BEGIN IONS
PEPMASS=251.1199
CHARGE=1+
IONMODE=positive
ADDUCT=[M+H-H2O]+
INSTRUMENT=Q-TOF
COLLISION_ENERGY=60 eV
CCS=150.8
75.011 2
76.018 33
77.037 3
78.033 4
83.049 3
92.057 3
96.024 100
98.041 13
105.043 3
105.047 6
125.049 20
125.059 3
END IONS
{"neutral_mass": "268.1223", "candidate_formulas": "C11H22FO4P (-2.9 ppm), C13H17FN2O3 (+3.2 ppm), C12H22ClFO3 (-3.6 ppm), C8H18ClFN6O (+6.4 ppm), C21H16 (-7.5 ppm); 20 CHNOPSFCl formulas within 10 ppm", "formula": "C13H17FN2O3", "name": "3-[(3-fluoropyridin-2-yl)amino]-2-(oxan-4-yl)propanoic acid", "smiles": "O=C(O)C(CNc1ncccc1F)C1CCOCC1"}
